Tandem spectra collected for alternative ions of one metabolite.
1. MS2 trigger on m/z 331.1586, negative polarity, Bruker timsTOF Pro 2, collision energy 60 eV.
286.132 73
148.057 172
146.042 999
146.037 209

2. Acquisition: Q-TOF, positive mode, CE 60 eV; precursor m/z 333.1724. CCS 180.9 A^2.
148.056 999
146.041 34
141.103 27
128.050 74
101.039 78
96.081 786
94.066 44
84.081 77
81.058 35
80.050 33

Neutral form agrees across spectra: 332.1659 from 331.1586 as [M-H]-; 332.1651 from 333.1724 as [M+H]+.
1. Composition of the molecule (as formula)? C17H21FN4O2
2. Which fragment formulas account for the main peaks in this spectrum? from the [M-H]- precursor, 148.057 C9H7FN-, 146.042 C9H5FN-
3. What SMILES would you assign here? NC(=O)CN1CCCC(NC(=O)Cc2c[nH]c3cc(F)ccc23)C1
